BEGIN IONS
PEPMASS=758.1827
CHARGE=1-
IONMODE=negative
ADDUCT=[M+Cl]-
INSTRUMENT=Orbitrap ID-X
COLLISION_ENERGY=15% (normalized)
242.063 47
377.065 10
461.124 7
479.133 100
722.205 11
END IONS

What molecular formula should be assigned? C34H36F3NO13. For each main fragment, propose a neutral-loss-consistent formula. 722.205 C34H35F3NO13-. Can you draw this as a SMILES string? CCCCC(=O)OCC(=O)C1(O)Cc2c(O)c3c(c(O)c2C(OC2CC(NC(=O)C(F)(F)F)C(O)C(C)O2)C1)C(=O)c1c(OC)cccc1C3=O. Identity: Valrubicin.
